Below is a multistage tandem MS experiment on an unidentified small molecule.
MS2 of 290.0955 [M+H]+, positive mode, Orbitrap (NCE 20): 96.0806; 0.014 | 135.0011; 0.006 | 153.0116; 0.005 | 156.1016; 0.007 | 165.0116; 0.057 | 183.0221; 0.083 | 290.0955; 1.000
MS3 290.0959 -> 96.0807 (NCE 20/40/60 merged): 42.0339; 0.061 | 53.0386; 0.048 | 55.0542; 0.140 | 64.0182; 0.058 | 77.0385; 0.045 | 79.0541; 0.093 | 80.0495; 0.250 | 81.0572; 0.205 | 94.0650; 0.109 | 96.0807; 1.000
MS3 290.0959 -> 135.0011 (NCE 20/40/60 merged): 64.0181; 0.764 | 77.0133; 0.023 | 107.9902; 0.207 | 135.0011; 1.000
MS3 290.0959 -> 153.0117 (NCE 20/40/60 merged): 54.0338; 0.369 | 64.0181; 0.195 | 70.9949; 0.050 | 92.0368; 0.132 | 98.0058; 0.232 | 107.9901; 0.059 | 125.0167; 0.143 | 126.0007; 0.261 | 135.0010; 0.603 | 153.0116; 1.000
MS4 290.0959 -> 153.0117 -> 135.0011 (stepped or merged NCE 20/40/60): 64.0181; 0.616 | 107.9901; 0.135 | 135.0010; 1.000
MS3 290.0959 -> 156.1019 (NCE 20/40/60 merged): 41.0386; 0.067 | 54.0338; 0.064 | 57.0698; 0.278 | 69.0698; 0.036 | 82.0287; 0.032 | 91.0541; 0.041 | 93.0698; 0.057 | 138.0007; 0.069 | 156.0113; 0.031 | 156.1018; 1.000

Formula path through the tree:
C14H16N3O2S+ -(C8H6N2O2S)-> C6H10N+
C14H16N3O2S+ -(C8H13NO2)-> C6H3N2S+
C14H16N3O2S+ -(C8H11NO)-> C6H5N2OS+ -(H2O)-> C6H3N2S+
Question: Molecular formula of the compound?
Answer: C14H15N3O2S
Question: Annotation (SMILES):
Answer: CC(C)(C)c1cc(Cn2cnc3sccc3c2=O)no1
